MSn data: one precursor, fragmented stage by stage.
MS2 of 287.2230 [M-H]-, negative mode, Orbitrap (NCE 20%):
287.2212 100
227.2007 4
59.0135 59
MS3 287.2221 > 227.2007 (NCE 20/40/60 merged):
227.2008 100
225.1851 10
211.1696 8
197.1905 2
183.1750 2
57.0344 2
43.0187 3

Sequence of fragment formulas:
C16H31O4- -(C2H4O2)-> C14H27O2-
Top-ranked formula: C16H32O4
What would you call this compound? 3,15-dihydroxyhexadecanoic acid
Tentative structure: C(CCCCCCCC(C)O)CCCC(O)CC(=O)O
